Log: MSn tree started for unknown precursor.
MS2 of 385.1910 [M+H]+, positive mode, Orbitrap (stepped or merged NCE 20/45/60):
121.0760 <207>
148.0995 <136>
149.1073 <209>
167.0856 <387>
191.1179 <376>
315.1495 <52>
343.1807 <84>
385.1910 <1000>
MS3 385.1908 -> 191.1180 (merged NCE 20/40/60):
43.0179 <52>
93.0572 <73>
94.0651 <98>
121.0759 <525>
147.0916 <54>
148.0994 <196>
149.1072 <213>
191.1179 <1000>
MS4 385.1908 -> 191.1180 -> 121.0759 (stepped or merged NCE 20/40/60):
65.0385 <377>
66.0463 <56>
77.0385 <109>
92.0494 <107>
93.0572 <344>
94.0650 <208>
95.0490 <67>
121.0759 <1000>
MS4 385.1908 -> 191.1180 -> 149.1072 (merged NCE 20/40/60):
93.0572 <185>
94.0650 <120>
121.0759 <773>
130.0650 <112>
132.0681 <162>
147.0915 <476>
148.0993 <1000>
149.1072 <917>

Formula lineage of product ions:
C25H25N2O2+ -(C14H10O)-> C11H15N2O+ -(C4H6O)-> C7H9N2+
C25H25N2O2+ -(C14H10O)-> C11H15N2O+ -(C2H2O)-> C9H13N2+
formula: C25H24N2O2
smiles: CC(=O)N1CCCc2cc(NC(=O)Cc3ccc(-c4ccccc4)cc3)ccc21
